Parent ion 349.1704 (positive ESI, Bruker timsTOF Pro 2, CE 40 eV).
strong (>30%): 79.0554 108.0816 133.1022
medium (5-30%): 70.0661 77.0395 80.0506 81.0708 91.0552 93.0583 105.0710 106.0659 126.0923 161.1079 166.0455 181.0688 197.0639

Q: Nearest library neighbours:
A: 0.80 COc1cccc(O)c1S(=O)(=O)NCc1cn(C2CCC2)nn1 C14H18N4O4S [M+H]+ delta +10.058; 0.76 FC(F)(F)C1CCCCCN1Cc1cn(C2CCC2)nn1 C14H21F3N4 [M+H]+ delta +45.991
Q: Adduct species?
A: [M+H]+
Q: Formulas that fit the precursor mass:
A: C9H26ClFN8OS (+2.4 ppm), C17H24N4O2S (+3.2 ppm), C11H26F2N4O4S (-3.3 ppm), C15H26FN2O4P (+4.9 ppm), C19H22F2N2O2 (-5.2 ppm); 53 CHNOPSFCl formulas within 10 ppm
Q: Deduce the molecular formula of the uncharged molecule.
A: C17H24N4O2S
Q: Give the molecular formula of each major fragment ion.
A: 197.0639 C10H13O2S+; 181.0688 C10H13OS+; 133.1022 C10H13+; 79.0554 C6H7+; 77.0395 C6H5+
Q: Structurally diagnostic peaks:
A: 77.0395 = phenyl
Q: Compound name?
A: 4-tert-butyl-N-[(1-cyclobutyl-1H-1,2,3-triazol-4-yl)methyl]benzene-1-sulfonamide
Q: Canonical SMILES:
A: CC(C)(C)c1ccc(S(=O)(=O)NCc2cn(C3CCC3)nn2)cc1
